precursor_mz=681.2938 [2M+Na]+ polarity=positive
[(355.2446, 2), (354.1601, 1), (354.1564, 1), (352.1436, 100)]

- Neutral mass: 329.1540
- Which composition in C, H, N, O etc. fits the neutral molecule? C18H20FN3O2
- Exercise: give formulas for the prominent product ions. 352.1436 C18H20FN3NaO2+
- What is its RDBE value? 10
- Instrument: Bruker timsTOF Pro 2
- Energy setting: 20/40/60 eV combined
- Collision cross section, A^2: 276.6
